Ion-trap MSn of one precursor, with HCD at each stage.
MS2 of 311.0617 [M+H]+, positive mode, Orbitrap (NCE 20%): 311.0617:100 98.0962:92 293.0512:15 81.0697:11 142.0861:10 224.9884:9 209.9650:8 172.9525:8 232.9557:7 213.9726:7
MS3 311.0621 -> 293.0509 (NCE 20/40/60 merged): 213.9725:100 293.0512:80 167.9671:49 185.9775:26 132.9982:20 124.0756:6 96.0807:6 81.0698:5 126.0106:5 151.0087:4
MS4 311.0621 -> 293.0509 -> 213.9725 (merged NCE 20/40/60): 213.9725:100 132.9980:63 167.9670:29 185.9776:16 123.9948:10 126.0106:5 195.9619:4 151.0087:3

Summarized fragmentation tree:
C14H16ClN2O2S+ -(H2O)-> C14H14ClN2OS+
Predicted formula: C14H15ClN2O2S. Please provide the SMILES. O=C(c1nc2cc(Cl)ccc2s1)N1CCC(CO)CC1. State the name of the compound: [1-(5-chloro-1,3-benzothiazole-2-carbonyl)piperidin-4-yl]methanol.
